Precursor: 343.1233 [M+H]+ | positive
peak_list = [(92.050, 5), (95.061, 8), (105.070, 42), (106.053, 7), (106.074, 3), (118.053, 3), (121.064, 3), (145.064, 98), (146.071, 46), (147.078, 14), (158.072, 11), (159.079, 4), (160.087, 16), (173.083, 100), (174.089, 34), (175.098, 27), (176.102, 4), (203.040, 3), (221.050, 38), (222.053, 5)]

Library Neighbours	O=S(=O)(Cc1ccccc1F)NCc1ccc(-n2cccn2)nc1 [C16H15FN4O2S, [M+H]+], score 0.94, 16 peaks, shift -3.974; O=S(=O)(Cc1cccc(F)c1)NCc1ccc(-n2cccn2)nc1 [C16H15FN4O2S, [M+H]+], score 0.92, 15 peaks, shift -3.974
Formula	C17H18N4O2S
Groups	sulfonamide, benzene ring, pyridine, pyrazole
Smiles	Cc1ccccc1CS(=O)(=O)NCc1ccc(-n2cccn2)nc1
Instrument	Bruker timsTOF Pro 2
Collision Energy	40 eV
Ccs	174.8
